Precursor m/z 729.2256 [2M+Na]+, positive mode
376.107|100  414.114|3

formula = C19H16FN3O3
fragments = 376.107 C19H16FN3NaO3+
instrument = Bruker timsTOF Pro 2
collision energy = 20 eV
ccs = 258.3
